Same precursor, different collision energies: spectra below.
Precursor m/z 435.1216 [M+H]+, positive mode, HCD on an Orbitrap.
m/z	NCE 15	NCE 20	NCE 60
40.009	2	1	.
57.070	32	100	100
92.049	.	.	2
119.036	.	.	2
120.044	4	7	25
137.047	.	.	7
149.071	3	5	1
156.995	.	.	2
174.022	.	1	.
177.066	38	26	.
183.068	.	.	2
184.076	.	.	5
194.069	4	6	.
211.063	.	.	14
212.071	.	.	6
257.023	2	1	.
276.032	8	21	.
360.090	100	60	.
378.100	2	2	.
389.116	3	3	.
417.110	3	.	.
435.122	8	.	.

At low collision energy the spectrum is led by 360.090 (C18H18NO5S+); at high energy, 57.070 (C4H9+) takes over.
Formula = C20H22N2O7S
Class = Benzene and substituted derivatives / Benzoic acids and derivatives
Smiles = CC(C)(C)C(=O)Oc1ccc(S(=O)(=O)Nc2ccccc2C(=O)NCC(=O)O)cc1
Name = Sivelestat
